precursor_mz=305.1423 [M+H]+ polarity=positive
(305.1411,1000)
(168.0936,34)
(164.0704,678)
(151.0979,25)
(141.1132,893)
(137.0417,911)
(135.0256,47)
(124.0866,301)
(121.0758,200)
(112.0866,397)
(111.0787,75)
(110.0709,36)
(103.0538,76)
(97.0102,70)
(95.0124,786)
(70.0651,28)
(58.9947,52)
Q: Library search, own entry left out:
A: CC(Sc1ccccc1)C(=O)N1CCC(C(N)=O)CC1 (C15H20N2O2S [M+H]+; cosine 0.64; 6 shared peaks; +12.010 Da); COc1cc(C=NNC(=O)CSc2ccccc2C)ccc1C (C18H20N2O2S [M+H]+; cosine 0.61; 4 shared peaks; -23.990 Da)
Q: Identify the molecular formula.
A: C15H20N4OS
Q: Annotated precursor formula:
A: C15H21N4OS+
Q: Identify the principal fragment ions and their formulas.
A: 141.1132 C6H13N4+, 137.0417 C8H9S+, 124.0866 C6H10N3+, 112.0866 C5H10N3+, 111.0787 C5H9N3+
Q: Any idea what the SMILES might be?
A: CC(CNC(=O)C1CCCc2sccc21)c1nncn1C
Q: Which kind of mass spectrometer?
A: Orbitrap ID-X
Q: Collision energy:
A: stepped or merged NCE 20/45/60
